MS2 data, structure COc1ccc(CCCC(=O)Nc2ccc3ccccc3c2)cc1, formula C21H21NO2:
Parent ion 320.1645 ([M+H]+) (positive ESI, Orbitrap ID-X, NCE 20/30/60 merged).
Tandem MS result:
#m/z	rel. int.
320.1646	23.4
212.1071	10.2
177.0909	100.0
159.0803	12.4
149.0959	2.8
145.0646	3.3
144.0805	83.6
144.0571	16.0
143.0728	4.5
142.0650	6.2
135.0802	10.3
121.0645	38.4
117.0696	3.6
115.0539	2.2
105.0695	2.4
91.0539	2.0
